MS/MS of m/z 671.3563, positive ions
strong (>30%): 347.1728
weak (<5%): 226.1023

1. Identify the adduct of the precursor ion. [2M+Na]+
2. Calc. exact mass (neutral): 324.1838
3. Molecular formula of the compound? C20H24N2O2
4. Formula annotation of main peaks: 347.1728 C20H24N2NaO2+
5. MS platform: Bruker timsTOF Pro 2
6. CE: 40 eV
7. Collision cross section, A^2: 276.0
